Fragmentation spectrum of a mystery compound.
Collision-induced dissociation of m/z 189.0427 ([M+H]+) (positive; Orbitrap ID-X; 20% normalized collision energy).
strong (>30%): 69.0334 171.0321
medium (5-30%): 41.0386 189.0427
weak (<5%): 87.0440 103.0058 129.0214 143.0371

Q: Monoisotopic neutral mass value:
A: 188.0353
Q: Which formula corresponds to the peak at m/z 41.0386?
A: C3H5+
Q: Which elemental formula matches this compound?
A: C7H9ClN2O2
Q: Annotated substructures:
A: carboxylic acid, pyrazole, aryl chloride
Q: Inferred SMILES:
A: CC(Cn1cc(Cl)cn1)C(=O)O
